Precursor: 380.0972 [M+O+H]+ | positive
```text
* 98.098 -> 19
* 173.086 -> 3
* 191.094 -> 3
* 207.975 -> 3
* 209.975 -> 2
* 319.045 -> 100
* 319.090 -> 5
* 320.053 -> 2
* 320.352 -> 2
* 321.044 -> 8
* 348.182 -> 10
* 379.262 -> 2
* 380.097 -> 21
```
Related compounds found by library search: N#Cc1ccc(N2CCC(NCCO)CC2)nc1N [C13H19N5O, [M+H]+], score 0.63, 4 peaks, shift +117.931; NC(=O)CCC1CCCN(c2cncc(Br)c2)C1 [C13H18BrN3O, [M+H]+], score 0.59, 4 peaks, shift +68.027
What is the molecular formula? C17H22BrN3O
Annotation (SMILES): CN(C)C1CCCN(C(=O)c2cc3c(Br)cccc3[nH]2)CC1
Instrument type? Bruker timsTOF Pro 2
Which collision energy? 20 eV
CCS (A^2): 184.8
